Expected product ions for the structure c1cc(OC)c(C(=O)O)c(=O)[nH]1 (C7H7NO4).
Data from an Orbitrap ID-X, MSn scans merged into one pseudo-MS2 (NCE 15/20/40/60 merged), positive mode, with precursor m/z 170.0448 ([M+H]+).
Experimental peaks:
152.0341 <100> (C7H6NO3+); 170.0448 <73> (C7H8NO4+); 56.0495 <11>; 67.0178 <8>; 109.0158 <8> (C5H3NO2+); 54.0100 <7>; 69.0209 <5>; 94.0287 <4> (C5H4NO+)
